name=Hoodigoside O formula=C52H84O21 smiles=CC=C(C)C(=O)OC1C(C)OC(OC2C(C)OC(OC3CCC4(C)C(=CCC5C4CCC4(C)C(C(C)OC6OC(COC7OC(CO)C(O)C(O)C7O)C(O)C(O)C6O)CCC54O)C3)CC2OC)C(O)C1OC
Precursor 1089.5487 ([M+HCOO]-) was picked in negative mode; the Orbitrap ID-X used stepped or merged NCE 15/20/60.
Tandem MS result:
71.0135 (44, C3H3O2-), 73.0290 (12, C3H5O2-), 83.0135 (11, C4H3O2-), 85.0291 (30, C4H5O2-), 89.0240 (14, C3H5O3-), 95.0133 (6, C5H3O2-), 99.0083 (8, C4H3O3-), 99.0448 (100, C5H7O2-), 101.0241 (23, C4H5O3-), 113.0241 (11, C5H5O3-), 119.0347 (10, C4H7O4-), 125.0238 (13, C6H5O3-), 143.0349 (7, C6H7O4-), 161.0451 (22, C6H9O5-), 179.0557 (15, C6H11O6-), 221.0652 (9, C8H13O7-), 235.0809 (7, C9H15O7-), 305.0862 (16, C12H17O9-), 323.0965 (28, C12H19O10-)
